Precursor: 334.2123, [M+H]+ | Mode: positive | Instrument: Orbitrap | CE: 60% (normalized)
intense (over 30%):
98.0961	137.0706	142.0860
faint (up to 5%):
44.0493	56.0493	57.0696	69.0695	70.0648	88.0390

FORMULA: C18H27N3O3
SMILES: CC(C)(C)OC(=O)N1CCC(COc2cc3c(nn2)CCC3)CC1
NAME: tert-butyl 4-({5H,6H,7H-cyclopenta[c]pyridazin-3-yloxy}methyl)piperidine-1-carboxylate
